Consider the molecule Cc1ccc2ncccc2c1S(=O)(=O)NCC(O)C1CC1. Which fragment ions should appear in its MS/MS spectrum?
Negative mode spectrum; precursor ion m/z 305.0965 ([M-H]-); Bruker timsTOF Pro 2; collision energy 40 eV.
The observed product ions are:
mz	Relative
142.0662	100
157.0771	52
157.0805	21
221.0386	46
Collision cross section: 168.8
